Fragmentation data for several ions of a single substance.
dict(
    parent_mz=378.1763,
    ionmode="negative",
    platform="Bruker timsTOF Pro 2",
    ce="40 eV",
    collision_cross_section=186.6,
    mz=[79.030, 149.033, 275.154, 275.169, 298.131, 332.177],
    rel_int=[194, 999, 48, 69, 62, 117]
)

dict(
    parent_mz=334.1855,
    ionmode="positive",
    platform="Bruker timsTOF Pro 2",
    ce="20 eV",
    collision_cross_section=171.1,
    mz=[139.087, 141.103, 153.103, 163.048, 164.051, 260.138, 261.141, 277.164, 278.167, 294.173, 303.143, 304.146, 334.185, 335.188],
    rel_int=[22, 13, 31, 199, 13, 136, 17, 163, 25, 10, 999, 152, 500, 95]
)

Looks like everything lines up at 333.1781 from 378.1763 as [M+HCOO]-; 333.1782 from 334.1855 as [M+H]+ neutral.
- Anyone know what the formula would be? C14H22F3N5O
- Fragment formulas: from the [M+HCOO]- precursor, 149.033 C5H4F3N2-; 79.030 C4H3N2-
- Propose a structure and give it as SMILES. Cn1nc(C(F)(F)F)cc1CN1CCCCC1CNC(=O)NC
